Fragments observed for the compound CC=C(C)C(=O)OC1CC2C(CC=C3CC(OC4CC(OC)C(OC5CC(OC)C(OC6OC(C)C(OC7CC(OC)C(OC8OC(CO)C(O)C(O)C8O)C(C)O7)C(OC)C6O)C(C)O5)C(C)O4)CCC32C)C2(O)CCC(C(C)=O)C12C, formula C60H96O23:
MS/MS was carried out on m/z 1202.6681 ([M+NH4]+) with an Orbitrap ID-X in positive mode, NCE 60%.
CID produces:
peak_mz   height    Annotation
=============================
67.054    54        C5H7+
69.033    88        C4H5O+
79.054    45        C6H7+
85.028    81        C4H5O2+
95.049    100       C6H7O+
97.065    96        C6H9O+
113.059   39
